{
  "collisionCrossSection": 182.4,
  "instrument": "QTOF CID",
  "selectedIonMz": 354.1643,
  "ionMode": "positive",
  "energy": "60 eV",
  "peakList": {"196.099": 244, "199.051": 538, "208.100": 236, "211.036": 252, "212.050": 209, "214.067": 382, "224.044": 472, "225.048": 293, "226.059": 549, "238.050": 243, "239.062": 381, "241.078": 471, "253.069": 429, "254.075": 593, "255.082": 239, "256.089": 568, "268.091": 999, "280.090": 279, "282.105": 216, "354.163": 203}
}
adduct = [M+H]+
formula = C20H23N3OS
name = {1-[5-(3,4-dimethylphenyl)thieno[2,3-d]pyrimidin-4-yl]piperidin-3-yl}methanol
smiles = Cc1ccc(-c2csc3ncnc(N4CCCC(CO)C4)c23)cc1C
